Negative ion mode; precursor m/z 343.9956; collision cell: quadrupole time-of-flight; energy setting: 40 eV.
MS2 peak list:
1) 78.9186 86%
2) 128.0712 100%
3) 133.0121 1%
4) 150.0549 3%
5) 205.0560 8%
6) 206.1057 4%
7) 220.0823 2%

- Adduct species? [M-H]-
- Neutral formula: C13H16BrNO3S
- Structure, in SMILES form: CC1(C(=O)O)CCN(C(=O)C(C)c2ccc(Br)s2)C1
